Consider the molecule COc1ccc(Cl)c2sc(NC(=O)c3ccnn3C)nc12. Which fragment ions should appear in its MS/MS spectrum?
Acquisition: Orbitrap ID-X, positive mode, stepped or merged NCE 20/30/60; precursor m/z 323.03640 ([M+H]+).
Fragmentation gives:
{"ms2": {"323.03633": [62, "C13H12ClN4O2S+"],"240.98336": [20, "C9H6ClN2O2S+"],"225.95985": [6, "C8H3ClN2O2S+"],"127.04969": 4,"109.03932": [100, "C5H5N2O+"],"83.06012": [6, "C4H7N2+"],"54.03349": 6}}
